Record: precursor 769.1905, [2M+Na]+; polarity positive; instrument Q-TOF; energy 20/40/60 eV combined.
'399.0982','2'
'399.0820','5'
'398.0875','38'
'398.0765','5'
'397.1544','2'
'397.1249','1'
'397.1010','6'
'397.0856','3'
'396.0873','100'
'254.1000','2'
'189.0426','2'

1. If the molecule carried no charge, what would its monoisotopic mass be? 373.0993
2. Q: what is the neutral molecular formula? C19H17ClFN3O2
3. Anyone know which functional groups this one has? amide, alcohol, benzene ring, pyrazole, aryl fluoride, aryl chloride
4. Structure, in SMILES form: O=C(NCC(CO)c1cccc(Cl)c1)c1c[nH]nc1-c1ccccc1F
5. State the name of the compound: N-[2-(3-chlorophenyl)-3-hydroxypropyl]-3-(2-fluorophenyl)-1H-pyrazole-4-carboxamide
